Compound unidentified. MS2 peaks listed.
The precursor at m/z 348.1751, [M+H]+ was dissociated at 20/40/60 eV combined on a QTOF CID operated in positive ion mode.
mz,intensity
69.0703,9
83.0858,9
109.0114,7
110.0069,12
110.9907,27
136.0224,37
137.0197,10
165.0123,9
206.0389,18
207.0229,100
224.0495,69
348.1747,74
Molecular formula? C18H25N3O2S. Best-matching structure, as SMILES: CCC(NC(=O)CCc1nnc(-c2ccsc2)o1)C1CCCCC1.
